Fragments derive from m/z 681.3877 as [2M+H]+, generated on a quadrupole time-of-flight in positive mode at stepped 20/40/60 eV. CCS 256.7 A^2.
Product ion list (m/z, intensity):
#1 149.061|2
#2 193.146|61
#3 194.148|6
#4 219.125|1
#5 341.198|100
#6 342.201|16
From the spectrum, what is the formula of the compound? C19H24N4O2. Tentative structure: C1CN(C(=O)c2cc(CC)ccc2O)CCC1c1nncn1C1CC1.
